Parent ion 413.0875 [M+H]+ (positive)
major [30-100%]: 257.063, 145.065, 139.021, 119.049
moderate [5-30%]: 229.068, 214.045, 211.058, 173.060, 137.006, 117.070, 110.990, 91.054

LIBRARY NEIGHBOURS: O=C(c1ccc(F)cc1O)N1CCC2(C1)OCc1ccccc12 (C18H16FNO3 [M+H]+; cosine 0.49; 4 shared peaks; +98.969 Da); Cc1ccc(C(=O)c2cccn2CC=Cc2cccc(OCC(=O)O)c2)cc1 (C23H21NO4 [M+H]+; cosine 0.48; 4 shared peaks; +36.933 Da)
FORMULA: C22H20O4S2
PRECURSOR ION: C22H21O4S2+
RDBE: 13
SMILES: c1(C(=O)CC(C(=O)c2ccc(C)cc2)S(=O)(=O)c2ccc(C)cc2)ccsc1
INSTRUMENT: Orbitrap ID-X
COLLISION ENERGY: NCE 15/20/60 merged
